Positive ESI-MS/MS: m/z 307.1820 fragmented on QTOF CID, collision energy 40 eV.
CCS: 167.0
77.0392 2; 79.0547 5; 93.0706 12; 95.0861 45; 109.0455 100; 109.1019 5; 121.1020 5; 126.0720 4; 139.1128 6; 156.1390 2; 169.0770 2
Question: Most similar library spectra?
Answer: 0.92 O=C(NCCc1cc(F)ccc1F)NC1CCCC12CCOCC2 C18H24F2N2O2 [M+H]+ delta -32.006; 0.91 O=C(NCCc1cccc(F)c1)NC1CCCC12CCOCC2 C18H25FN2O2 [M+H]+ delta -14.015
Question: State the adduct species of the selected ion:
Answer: [M+H]+
Question: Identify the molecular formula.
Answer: C17H23FN2O2
Question: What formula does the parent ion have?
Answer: C17H24FN2O2+
Question: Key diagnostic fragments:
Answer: 109.0455 = fluorobenzyl
Question: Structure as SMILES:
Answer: C1COCCC12CCCC2NC(=O)NCc1ccccc1F
Question: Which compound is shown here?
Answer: 1-[(2-fluorophenyl)methyl]-3-{8-oxaspiro[4.5]decan-1-yl}urea
